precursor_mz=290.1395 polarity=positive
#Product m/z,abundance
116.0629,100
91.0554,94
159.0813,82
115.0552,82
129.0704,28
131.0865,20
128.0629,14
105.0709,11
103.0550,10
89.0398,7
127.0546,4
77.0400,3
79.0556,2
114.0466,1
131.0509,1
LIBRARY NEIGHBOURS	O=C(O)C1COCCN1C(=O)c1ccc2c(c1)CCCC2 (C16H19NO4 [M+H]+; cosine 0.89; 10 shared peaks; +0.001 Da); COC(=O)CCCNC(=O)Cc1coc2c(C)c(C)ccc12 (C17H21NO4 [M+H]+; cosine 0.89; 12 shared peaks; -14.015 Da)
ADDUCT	[M+H]+
FORMULA	C16H19NO4
DIAGNOSTIC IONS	77.0400 = phenyl
RDBE	8
SMILES	COC(=O)C(C)NC(=O)Cc1coc2cc(C)c(C)cc12
INSTRUMENT	Bruker timsTOF Pro 2
COLLISION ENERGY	60 eV
CCS	168.0
